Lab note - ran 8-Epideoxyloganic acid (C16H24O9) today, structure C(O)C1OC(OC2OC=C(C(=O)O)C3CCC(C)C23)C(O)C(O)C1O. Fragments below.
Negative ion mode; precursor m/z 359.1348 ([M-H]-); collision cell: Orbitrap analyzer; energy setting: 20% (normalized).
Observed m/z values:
strong (>30%): 153.091 [C9H13O2-] 197.081 [C10H13O4-] 359.134 [C16H23O9-]
medium (5-30%): 109.065 [C7H9O-] 135.081 [C9H11O-]
weak (<5%): 59.013 [C2H3O2-] 89.024 [C3H5O3-] 101.024 [C4H5O3-] 223.097 [C12H15O4-]
